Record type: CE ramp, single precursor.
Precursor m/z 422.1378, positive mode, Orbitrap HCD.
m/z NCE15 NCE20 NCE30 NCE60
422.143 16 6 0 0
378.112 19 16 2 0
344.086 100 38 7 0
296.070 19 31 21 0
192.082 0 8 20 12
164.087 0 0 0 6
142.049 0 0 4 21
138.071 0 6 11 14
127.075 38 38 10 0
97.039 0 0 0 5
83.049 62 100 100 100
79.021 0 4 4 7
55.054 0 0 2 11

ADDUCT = [M+H]+
FRAGMENTS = 378.112 C17H20N3O5S+, 296.070 C12H14N3O4S+, 142.049 C6H8NO3+, 127.075 C7H11O2+, 83.049 C5H7O+, 55.054 C4H7+
FORMULA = C19H23N3O6S
NAME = 8-{3-[2-(4-METHYLBENZENESULFONYL)ETHYL]-1,2,4-OXADIAZOLE-5-CARBONYL}-1,4-DIOXA-8-AZASPIRO[4.5]DECANE
SMILES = N1(C(=O)c2nc(CCS(=O)(=O)c3ccc(C)cc3)no2)CCC2(CC1)OCCO2
